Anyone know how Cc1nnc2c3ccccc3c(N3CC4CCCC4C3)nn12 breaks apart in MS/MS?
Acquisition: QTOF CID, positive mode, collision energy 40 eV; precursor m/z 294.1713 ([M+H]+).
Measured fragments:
67.0549:90[C5H7+] 77.0388:158[C6H5+] 79.0544:150[C6H7+] 81.0702:372[C6H9+] 91.0548:132[C7H7+] 93.0704:126[C7H9+] 95.0863:242[C7H11+] 110.0973:273[C7H12N+] 116.0501:212 131.0610:279 143.0613:188 144.0582:144 145.0771:116 157.0768:110 181.0766:176 185.0825:626[C10H9N4+] 212.0935:322[C11H10N5+] 223.1230:251 225.1391:864 294.1719:999[C17H20N5+]
CCS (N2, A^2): 170.3
